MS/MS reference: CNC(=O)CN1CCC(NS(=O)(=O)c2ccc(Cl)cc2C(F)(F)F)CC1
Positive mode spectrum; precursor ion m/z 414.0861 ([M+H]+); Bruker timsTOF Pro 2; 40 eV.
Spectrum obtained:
mz,I(rel)
96.0816,100
355.0487,84
111.0924,47
101.0716,24
155.1190,22
84.0814,18
312.0066,13
124.0764,12
242.9489,4
97.0771,4
82.0656,3
70.0655,2
84.0452,2
CCS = 193.4
